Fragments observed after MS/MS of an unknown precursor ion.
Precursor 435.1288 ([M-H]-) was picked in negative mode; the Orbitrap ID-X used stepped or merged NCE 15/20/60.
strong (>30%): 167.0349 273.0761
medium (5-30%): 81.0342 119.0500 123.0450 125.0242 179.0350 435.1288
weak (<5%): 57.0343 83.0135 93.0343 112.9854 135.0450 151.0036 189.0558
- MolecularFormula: C21H24O10
- Biosynthetic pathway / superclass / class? Shikimates and Phenylpropanoids / Flavonoids
- Propose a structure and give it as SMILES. O=C(CCc1ccc(O)cc1)c1c(O)cc(O)cc1OC1OC(CO)C(O)C(O)C1O
- What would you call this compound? Phlorizin
- Organisms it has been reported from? Malus pumila, Malus domestica, Punica granatum, among others
